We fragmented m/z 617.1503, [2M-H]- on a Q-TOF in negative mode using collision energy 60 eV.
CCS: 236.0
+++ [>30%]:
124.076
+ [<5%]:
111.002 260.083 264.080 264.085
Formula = C13H15N3O4S
Smiles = c1(C(=O)NCc2nc(C(=O)O)cs2)cc(C(C)(C)C)on1
Name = 2-{[(5-tert-butyl-1,2-oxazol-3-yl)formamido]methyl}-1,3-thiazole-4-carboxylic acid
